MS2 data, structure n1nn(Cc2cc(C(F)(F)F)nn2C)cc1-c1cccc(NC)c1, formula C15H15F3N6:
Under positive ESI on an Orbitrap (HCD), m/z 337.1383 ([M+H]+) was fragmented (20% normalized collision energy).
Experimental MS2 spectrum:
s over 30%: 146.0838	163.0477	164.0555	337.1380 | m 5 to 30%: 108.0681	128.0743	174.0901	183.0917	249.1135	267.1242	269.1199	309.1325 | w up to 5%: 159.0916	182.1089	278.0897	282.1214
